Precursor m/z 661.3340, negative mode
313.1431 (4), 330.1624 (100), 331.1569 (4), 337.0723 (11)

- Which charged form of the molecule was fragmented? [2M-H]-
- Based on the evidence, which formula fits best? C18H22FN3O2
- Main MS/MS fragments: 330.1624 C18H21FN3O2-
- Instrument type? Bruker timsTOF Pro 2
- Collision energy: 20 eV
- Collision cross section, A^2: 254.9
